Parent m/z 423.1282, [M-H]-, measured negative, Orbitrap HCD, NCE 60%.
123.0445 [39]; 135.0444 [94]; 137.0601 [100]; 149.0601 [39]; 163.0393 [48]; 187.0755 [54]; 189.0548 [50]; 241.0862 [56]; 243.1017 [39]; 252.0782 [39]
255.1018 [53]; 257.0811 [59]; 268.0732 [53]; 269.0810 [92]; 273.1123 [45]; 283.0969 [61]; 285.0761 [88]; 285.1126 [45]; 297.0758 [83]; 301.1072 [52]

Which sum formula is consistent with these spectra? C20H24O10
Superclass/class: Lipids and lipid-like molecules > Prenol lipids
What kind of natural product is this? Terpenoids > Triterpenoids > Quassinoids
Functional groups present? lactone; ketone; alcohol; epoxide
Output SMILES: CC1=CC(=O)C(O)C2(C)C1CC1OC(=O)C(O)C3(O)C4(CO4)C(O)C4(O)OCC13C42
Annotated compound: Pasakbumin b
Producing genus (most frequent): Eurycoma
